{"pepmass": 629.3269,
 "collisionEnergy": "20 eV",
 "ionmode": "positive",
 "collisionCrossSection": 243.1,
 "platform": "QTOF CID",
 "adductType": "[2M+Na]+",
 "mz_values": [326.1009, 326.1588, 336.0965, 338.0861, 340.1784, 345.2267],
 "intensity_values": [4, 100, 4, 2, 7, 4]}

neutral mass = 303.1695
formula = C15H21N5O2
fragments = 326.1588 C15H21N5NaO2+
rdbe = 8
